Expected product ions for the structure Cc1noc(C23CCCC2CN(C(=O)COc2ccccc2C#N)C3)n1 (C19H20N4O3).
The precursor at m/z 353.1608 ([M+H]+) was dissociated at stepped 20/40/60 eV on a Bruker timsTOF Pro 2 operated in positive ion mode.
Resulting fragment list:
**abundant, over 30%** 353.1607 [C19H21N4O3+]
**less abundant, 5 to 30%** 102.0343 [C7H4N+]; 108.0815 [C7H10N+]; 124.0636 [C6H8N2O+]; 132.0453 [C8H6NO+]; 150.0661 [C7H8N3O+]; 160.0402 [C9H6NO2+]; 192.1140 [C10H14N3O+]; 194.1294 [C10H16N3O+]; 206.1294 [C11H16N3O+]; 220.1088 [C11H14N3O2+]
**low abundance, up to 5%** 77.0389 [C6H5+]; 80.0498; 93.0703 [C7H9+]; 95.0606 [C5H7N2+]; 104.0500 [C7H6N+]; 110.0968 [C7H12N+]; 163.0876 [C9H11N2O+]; 165.1031 [C9H13N2O+]; 177.1029 [C10H13N2O+]
Ion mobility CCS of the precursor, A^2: 177.2
